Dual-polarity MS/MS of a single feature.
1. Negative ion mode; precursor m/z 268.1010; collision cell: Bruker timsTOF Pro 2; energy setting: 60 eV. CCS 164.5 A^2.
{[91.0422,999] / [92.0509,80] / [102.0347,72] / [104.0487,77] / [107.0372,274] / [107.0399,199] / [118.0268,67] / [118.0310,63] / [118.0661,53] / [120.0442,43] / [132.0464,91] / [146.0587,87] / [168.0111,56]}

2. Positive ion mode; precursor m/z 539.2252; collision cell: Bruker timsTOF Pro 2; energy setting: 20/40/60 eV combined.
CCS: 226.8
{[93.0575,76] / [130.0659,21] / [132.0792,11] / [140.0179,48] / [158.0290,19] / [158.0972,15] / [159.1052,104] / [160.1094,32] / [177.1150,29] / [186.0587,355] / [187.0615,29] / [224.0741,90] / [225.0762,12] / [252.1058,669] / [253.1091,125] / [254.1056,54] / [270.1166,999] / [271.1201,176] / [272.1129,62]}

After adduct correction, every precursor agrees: 269.1083 from 268.1010 as [M-H]-, 269.1090 from 539.2252 as [2M+H]+.
{"formula": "C13H19NO3S", "fragments": "from the [2M+H]+ precursor, 270.1166 C13H20NO3S+; 252.1058 C13H18NO2S+; 224.0741 C11H14NO2S+; 186.0587 C8H12NO2S+; 159.1052 C11H13N+", "smiles": "CCS(=O)(=O)c1ccc(NC2CCCC2O)cc1", "name": "2-{[4-(ethanesulfonyl)phenyl]amino}cyclopentan-1-ol"}
